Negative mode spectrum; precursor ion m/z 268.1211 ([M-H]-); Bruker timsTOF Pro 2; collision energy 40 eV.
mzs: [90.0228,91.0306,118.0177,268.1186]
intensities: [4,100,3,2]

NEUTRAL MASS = 269.1277
CANDIDATE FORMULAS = C14H15N5O (+2.7 ppm), C8H17F2N5O3 (-5.8 ppm), C11H21F2NO2S (+8.4 ppm); 16 CHNOPSFCl formulas within 10 ppm
FORMULA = C14H15N5O
RDBE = 10
GROUPS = amide, nitrile, imidazole
SMILES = N#Cc1cc(C(=O)NCC2CCn3ccnc3C2)c[nH]1
